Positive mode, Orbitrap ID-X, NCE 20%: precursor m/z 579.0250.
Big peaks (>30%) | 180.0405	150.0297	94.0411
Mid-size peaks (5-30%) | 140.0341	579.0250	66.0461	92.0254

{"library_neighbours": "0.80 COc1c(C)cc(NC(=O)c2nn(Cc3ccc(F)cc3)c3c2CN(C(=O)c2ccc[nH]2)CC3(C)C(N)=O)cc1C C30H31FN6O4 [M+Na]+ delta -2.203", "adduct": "[M]+", "formula": "C20H15N6O11S2+", "fragments": "140.0341 C6H6NO3+", "name": "WST-8", "smiles": "COc1cc([N+](=O)[O-])ccc1-[n+]1nc(-c2ccc(S(=O)(=O)O)cc2S(=O)(=O)O)nn1-c1ccc([N+](=O)[O-])cc1"}
